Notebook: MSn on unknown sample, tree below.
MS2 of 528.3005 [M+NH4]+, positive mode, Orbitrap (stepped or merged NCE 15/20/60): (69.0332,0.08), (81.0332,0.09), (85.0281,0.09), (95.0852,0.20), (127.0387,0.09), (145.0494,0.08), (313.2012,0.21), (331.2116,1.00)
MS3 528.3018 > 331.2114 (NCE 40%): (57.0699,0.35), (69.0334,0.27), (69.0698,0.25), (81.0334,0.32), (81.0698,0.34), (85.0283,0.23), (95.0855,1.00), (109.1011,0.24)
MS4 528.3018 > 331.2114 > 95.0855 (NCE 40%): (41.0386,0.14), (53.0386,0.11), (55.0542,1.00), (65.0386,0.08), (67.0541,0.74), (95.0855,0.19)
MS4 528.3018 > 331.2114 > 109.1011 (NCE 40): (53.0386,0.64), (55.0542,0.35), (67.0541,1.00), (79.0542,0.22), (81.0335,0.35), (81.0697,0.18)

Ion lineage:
C23H46NO12+ -(C6H15NO6)-> C17H31O6+ -(C10H20O6)-> C7H11+
C23H46NO12+ -(C6H15NO6)-> C17H31O6+ -(C9H18O6)-> C8H13+
{"formula": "C23H42O12", "class": "Lipids and lipid-like molecules > Saccharolipids", "smiles": "CC(C)CCCCCCCC(=O)OCC1OC(OC2OC(CO)C(O)C(O)C2O)C(O)C(O)C1O"}
